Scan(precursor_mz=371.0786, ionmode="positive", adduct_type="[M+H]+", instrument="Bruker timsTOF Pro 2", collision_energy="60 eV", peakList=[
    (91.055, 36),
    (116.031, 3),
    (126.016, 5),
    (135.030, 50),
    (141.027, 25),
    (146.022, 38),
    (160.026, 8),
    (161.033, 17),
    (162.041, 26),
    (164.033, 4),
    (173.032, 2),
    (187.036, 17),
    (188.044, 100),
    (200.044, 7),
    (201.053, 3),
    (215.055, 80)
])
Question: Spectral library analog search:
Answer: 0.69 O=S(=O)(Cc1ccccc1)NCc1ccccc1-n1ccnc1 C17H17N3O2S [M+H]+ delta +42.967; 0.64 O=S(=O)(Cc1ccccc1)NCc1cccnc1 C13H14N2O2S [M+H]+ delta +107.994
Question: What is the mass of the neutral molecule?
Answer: 370.0711
Question: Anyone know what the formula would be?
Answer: C15H13F3N4O2S
Question: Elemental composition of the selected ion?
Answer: C15H14F3N4O2S+
Question: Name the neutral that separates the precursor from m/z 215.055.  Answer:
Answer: C7H8O2S
Question: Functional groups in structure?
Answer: sulfonamide, benzene ring, pyridine, trifluoromethyl
Question: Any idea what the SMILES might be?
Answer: O=S(=O)(Cc1ccccc1)NCc1nnc2ccc(C(F)(F)F)cn12
